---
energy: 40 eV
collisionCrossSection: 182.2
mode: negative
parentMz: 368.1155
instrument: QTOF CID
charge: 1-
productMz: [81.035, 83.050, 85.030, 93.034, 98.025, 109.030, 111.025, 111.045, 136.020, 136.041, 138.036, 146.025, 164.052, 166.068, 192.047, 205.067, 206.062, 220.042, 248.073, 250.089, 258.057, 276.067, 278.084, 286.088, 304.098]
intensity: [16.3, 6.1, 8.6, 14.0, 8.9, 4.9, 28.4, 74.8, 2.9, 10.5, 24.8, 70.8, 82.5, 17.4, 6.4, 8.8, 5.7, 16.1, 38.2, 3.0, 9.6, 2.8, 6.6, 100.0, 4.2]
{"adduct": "[M+HCOO]-", "formula": "C16H18FNO5", "smiles": "O=C(NC1CCOc2c(F)cccc21)C1=CC(O)C(O)C(O)C1"}
